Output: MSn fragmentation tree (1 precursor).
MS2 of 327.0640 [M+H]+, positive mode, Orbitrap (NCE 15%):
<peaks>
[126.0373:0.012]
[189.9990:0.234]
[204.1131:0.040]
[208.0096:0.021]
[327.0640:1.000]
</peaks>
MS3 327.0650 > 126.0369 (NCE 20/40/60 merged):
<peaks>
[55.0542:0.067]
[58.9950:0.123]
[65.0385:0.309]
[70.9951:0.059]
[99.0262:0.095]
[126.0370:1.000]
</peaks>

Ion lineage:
C11H17F2N2O3S2+ -(C5H9F2NO3S)-> C6H8NS+
Empirical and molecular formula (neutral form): C11H16F2N2O3S2
In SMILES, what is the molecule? Cc1ncsc1CCS(=O)(=O)NC(=O)C(C)C(C)(F)F
